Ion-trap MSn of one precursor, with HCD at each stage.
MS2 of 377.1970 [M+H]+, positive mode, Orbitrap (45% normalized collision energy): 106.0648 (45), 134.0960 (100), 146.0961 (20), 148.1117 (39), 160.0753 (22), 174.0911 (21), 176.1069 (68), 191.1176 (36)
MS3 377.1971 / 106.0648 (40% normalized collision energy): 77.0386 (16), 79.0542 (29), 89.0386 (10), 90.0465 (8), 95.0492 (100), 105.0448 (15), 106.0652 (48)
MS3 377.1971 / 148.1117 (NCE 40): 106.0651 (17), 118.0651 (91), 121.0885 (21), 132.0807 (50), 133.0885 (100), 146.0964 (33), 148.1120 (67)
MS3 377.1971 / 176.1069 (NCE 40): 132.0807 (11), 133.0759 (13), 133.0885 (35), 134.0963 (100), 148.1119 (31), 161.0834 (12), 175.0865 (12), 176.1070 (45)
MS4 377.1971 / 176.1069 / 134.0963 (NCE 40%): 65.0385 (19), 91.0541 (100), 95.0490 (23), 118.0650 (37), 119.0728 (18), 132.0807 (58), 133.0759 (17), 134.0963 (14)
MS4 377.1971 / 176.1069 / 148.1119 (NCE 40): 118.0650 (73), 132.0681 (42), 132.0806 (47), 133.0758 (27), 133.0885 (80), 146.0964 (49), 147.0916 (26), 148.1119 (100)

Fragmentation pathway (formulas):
C22H25N4O2+, minus C15H17N3O2 gives C7H8N+
C22H25N4O2+, minus C12H11N3O2 gives C10H14N+
Formula: C22H24N4O2
Smiles: N(C)(C)c1cccc(CCc2nc(C3CC(=O)N(c4ccccc4)C3)no2)c1
